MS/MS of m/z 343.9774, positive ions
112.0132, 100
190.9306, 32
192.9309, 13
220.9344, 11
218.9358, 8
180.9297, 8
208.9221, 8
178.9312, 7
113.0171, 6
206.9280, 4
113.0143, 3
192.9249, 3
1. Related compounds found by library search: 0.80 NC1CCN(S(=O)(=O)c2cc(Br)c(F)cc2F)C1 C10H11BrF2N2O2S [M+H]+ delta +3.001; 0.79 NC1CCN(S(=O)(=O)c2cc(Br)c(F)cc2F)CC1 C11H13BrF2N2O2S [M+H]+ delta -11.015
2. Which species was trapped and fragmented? [M+H]+
3. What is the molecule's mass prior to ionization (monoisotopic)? 342.9689
4. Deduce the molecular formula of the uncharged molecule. C10H12BrF2NO3S
5. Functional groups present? alcohol, sulfonamide, benzene ring, aryl fluoride, aryl bromide
6. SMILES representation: CCC(CO)NS(=O)(=O)c1ccc(F)c(Br)c1F
7. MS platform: Bruker timsTOF Pro 2
8. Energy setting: 60 eV
9. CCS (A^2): 158.7
